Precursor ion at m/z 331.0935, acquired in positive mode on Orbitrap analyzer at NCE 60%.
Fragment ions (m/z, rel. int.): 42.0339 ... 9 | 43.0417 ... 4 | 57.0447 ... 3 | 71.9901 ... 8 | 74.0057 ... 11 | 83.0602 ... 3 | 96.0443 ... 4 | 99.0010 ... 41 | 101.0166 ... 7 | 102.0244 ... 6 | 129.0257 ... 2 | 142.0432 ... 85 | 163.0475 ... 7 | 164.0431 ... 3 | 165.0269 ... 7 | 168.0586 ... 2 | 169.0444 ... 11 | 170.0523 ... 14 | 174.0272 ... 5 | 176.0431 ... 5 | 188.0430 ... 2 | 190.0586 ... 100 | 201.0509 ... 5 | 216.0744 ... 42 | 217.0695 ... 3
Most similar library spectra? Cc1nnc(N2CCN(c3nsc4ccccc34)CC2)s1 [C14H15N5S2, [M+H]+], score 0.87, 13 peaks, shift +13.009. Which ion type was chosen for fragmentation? [M+H]+. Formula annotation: C12H13F3N6S. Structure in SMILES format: Cc1nnc(N2CCN(c3nccc(C(F)(F)F)n3)CC2)s1.
